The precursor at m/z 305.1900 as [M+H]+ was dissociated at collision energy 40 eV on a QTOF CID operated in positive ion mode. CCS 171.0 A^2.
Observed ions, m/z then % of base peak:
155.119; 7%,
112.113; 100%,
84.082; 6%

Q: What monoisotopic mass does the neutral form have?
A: 304.1821
Q: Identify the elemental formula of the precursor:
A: C14H29N2O3S+
Q: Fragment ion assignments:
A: 155.119 C8H15N2O+, 112.113 C7H14N+, 84.082 C5H10N+
Q: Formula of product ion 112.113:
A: C7H14N+
Q: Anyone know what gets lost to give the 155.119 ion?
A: C6H14O2S
Q: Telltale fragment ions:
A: 84.082 = tetrahydropyridinium (piperidine type)
Q: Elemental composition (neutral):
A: C14H28N2O3S
Q: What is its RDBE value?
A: 2
Q: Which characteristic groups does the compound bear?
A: amide; tertiary amine; piperidine
Q: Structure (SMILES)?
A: S(=O)(=O)(CCNC(=O)C1CCCCN1CC)C(C)(C)C
